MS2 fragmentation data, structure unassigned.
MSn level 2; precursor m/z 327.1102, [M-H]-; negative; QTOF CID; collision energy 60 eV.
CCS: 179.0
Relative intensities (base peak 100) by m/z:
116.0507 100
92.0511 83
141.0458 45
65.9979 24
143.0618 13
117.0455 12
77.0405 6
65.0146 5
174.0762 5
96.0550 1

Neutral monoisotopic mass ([M-H]-): 327.1102 + 1.0073 = 328.1175 Da
Note: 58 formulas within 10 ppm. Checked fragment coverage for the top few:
C16H16N4O4 +1.0 ppm, 100%
C13H17FN4O5 -2.5 ppm, 100%
C11H17ClN8O2 +3.6 ppm, 100%
C14H21N2O5P -4.1 ppm, 100%
C10H17N8O3P +4.1 ppm, 100%
Fragment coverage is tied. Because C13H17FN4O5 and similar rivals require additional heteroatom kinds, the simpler C16H16N4O4 is chosen (+1.0 ppm; RDBE 11).
Fragment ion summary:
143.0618 C9H7N2-, loss of C7H8N2O4
141.0458 C9H5N2-, loss of C7H10N2O4
77.0405 C6H5-, loss of C10H10N4O4
65.0146 C3HN2-, loss of C13H14N2O4
Taken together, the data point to CN1CC(NC(=O)c2cc(C(=O)O)nn2-c2ccccc2)CC1=O (C16H16N4O4).
The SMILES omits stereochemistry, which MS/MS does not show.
